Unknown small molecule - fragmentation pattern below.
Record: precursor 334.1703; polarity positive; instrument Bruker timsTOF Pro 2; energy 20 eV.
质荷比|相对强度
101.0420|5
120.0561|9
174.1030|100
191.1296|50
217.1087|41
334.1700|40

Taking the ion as [M+H]+, the neutral mass is 334.1703 - 1.0073 = 333.1630 Da.
Taking C16H23N5OS from the 33 candidates at 10 ppm (+2.1 ppm error, RDBE 8).
Annotated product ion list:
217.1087 C11H13N4O+, loss of C5H11NS
191.1296 C10H15N4+, loss of C6H9NOS
174.1030 C10H12N3+, loss of C6H12N2OS
120.0561 C6H6N3+, loss of C10H18N2OS
101.0420 C5H9S+, loss of C11H15N5O
Observed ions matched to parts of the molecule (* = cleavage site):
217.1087 *C(=O)NC(c1nnc2ccccn12)C(C)C
191.1296 *NC(c1nnc2ccccn12)C(C)C
174.1030 *C(c1nnc2ccccn12)C(C)C
120.0561 *c1nnc2ccccn12
The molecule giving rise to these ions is c1ccc2nnc(C(NC(=O)NC3CCCSC3)C(C)C)n2c1 (C16H23N5OS).
